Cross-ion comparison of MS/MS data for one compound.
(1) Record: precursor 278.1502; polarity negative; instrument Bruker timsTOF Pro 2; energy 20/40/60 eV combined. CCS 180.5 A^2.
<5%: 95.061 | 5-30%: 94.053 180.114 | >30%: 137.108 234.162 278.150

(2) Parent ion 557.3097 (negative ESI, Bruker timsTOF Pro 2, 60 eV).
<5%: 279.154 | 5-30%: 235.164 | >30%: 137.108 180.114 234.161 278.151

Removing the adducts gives 279.1575 from 278.1502 as [M-H]-, 279.1585 from 557.3097 as [2M-H]-.
{"formula": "C14H21N3O3", "fragments": "from the [2M-H]- precursor, 278.151 C14H20N3O3-; 234.161 C13H20N3O-; 180.114 C9H14N3O-; 137.108 C8H13N2-", "smiles": "CCCn1nc(C)c(C(=O)N2CCC(C(=O)O)C2)c1C"}
